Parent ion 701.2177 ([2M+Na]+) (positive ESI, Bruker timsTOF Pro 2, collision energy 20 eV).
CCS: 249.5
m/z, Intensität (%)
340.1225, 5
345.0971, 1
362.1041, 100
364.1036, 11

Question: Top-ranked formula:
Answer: C16H21NO5S
Question: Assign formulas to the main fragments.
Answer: 362.1041 C16H21NNaO5S+
